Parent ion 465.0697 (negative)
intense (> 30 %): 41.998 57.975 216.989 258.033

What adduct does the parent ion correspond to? [M-H]-
Possible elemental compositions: C22H18N4O4S2 (+0.1 ppm), C14H19F5N4O4S2 (+0.4 ppm), C14H15Cl2F3N10O (+2.2 ppm); 229 CHNOPSFCl formulas within 5 ppm
Candidate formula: C22H18N4O4S2
Ion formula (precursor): C22H17N4O4S2-
What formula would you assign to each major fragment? 41.998 CNO-
Key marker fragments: 41.998 = cyanate
Please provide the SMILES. COC(=O)Nc1sc(-c2nc(-c3ccccc3)c(NC(=O)OC)s2)nc1-c1ccccc1
Which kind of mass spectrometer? Orbitrap ID-X
Energy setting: 60% (normalized)
